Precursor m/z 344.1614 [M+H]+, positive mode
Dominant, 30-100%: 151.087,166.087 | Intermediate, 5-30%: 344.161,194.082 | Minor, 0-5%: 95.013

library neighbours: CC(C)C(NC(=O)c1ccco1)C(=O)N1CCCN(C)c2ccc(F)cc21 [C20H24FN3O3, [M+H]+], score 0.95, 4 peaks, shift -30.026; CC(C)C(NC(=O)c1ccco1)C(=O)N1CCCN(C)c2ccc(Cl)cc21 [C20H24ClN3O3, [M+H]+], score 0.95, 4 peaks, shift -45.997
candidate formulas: C10H23ClFN7O3 (+1.8 ppm), C18H21N3O4 (+2.7 ppm), C12H30N3O2PS2 (+7.0 ppm); 51 CHNOPSFCl formulas within 10 ppm
formula: C18H21N3O4
precursor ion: C18H22N3O4+
fragments: 194.082 C10H12NO3+, 166.087 C9H12NO2+, 151.087 C8H11N2O+
smiles: Cc1ccc2c(n1)OCCN2C(=O)C(NC(=O)c1ccco1)C(C)C
name: N-(3-methyl-1-{6-methyl-1H,2H,3H-pyrido[2,3-b][1,4]oxazin-1-yl}-1-oxobutan-2-yl)furan-2-carboxamide
instrument: Bruker timsTOF Pro 2
collision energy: 20 eV
ccs: 182.9
